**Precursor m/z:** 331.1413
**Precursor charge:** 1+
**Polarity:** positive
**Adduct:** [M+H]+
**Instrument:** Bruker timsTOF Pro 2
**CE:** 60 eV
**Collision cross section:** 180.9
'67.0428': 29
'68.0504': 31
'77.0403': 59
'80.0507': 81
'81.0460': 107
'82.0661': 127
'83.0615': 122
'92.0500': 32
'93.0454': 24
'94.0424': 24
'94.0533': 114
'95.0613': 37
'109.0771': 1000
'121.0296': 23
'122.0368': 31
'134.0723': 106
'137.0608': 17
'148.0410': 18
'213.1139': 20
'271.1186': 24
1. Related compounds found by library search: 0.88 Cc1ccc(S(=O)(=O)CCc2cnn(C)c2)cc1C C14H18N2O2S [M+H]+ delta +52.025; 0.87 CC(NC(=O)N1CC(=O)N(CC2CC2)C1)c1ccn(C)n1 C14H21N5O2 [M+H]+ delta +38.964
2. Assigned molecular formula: C16H18N4O4
3. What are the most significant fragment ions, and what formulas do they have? 109.0771 C6H9N2+; 95.0613 C5H7N2+; 94.0533 C5H6N2+; 92.0500 C6H6N+; 83.0615 C4H7N2+; 81.0460 C4H5N2+; 80.0507 C5H6N+; 77.0403 C6H5+
4. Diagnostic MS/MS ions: 77.0403 = phenyl
5. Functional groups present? methoxy; benzene ring; pyrazole
6. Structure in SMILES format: COc1ccc(-c2noc(=O)n2CCc2ccnn2C)cc1OC
